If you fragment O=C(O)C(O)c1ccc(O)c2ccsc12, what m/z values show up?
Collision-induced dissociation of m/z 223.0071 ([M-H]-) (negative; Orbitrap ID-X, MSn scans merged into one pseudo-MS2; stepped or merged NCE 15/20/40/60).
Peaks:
#m/z, Intensität, Zuordnung
179.016, 100, C9H7O2S-
177.001, 82, C9H5O2S-
149.006, 22, C8H5OS-
109.011, 21, 
223.006, 11, C10H7O4S-
68.998, 10, 
120.004, 9, C7H4S-
133.011, 7, C8H5S-
